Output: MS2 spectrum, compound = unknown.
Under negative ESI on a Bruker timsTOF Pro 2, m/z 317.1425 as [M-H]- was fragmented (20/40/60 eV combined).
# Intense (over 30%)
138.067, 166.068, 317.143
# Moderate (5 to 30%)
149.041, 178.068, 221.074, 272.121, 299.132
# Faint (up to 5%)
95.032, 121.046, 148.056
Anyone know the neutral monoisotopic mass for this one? 318.1492
What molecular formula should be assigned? C16H19FN4O2
Connectivity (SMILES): Cc1cc(C(=O)NCC(Cc2ccc(F)cc2)C(N)=O)n(C)n1
